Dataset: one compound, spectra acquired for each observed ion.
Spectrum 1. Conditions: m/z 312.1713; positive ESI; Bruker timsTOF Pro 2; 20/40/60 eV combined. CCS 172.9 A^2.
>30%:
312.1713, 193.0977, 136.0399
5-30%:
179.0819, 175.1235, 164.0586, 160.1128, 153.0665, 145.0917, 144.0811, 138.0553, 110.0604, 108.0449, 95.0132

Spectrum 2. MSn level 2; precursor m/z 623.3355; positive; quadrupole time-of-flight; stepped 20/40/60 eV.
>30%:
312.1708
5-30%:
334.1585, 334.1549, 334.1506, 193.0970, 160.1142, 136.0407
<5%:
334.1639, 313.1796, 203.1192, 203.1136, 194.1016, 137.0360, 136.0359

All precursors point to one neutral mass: 311.1640 from 312.1713 as [M+H]+, 311.1641 from 623.3355 as [2M+H]+.
FORMULA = C18H21N3O2
FRAGMENTS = from the [M+H]+ precursor, 193.0977 C10H13N2O2+, 160.1128 C11H14N+, 138.0553 C7H8NO2+, 136.0399 C7H6NO2+, 108.0449 C6H6NO+
SMILES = CC1CN(C)c2ccccc2CN1C(=O)c1ccc(=O)n(C)c1
